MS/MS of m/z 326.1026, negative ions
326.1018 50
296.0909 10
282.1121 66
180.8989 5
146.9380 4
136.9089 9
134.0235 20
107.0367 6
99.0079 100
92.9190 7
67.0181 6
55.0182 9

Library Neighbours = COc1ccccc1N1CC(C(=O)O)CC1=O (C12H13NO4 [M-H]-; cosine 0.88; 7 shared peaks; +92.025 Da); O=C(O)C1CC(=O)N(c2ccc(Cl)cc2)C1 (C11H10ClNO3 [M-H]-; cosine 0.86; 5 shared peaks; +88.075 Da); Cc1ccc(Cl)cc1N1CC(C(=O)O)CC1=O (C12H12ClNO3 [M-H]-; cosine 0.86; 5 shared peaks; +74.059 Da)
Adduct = [M-H]-
Formula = C18H17NO5
Fragments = 296.0909 C17H14NO4-; 282.1121 C17H16NO3-; 134.0235 C7H4NO2-; 99.0079 C4H3O3-; 55.0182 C3H3O-
Class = Benzenoids > Benzene and substituted derivatives > Diphenylethers
Groups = carboxylic acid, lactam, methoxy, benzene ring
Smiles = COc1ccccc1Oc1ccc(N2CC(C(=O)O)CC2=O)cc1
Name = 1-[4-(2-methoxyphenoxy)phenyl]-5-oxopyrrolidine-3-carboxylic acid
Instrument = Orbitrap ID-X
Collision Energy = NCE 20/30/60 merged
